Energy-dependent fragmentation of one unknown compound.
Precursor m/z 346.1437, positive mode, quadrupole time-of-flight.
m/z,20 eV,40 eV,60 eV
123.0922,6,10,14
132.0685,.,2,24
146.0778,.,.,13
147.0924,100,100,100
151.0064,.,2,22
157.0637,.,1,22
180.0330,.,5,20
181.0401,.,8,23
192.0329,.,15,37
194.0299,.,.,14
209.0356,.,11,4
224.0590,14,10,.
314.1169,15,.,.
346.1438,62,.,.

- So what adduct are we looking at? [M+H]+
- Base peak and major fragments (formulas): 314.1169 C16H17ClN5+, 224.0590 C10H11ClN3O+, 192.0329 C9H7ClN3+, 180.0330 C8H7ClN3+, 151.0064 C7H4ClN2+, 147.0924 C9H11N2+, 132.0685 C8H8N2+, 123.0922 C7H11N2+
- Elemental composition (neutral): C17H20ClN5O
- Elucidated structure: c1(C#N)c(N2CC(OC)CC2c2nc(C)c(C)[nH]2)ncc(Cl)c1C
